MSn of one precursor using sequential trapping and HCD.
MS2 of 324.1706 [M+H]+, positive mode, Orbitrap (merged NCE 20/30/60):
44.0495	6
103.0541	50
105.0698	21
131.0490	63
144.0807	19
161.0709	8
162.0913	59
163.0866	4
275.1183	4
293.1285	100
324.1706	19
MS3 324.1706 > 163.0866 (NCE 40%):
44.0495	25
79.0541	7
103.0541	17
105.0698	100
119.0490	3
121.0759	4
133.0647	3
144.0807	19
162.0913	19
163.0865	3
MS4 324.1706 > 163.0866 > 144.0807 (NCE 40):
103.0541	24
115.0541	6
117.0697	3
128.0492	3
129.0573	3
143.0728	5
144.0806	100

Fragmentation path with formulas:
C19H22N3O2+ -(C10H11NO)-> C9H11N2O+
Give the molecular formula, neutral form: C19H21N3O2. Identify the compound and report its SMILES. CNCCc1ccccc1C(=O)Nc1ccc2c(c1)CCC(=O)N2.
